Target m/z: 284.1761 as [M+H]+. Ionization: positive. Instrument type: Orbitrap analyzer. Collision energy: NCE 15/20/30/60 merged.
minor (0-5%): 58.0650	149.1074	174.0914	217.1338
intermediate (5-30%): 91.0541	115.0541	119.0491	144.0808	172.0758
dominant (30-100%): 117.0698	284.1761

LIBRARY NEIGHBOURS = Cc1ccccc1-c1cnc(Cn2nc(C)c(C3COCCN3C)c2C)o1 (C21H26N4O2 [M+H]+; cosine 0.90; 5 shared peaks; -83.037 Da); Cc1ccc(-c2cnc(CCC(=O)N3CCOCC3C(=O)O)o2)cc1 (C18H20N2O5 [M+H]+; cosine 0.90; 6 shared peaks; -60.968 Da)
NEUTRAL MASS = 283.1685
CANDIDATE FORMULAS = C9H23ClFN7 (+0.3 ppm), C17H21N3O (+1.3 ppm), C15H26NO2P (-4.6 ppm); 6 CHNOPSFCl formulas within 5 ppm
FORMULA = C17H21N3O
RDBE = 9
GROUPS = secondary amine; tertiary amine; benzene ring; pyrrolidine
SMILES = C12CNCC1CN(Cc1coc(-c3ccc(C)cc3)n1)C2
